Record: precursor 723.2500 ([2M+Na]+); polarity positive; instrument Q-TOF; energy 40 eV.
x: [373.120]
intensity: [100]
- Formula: C17H22N2O4S
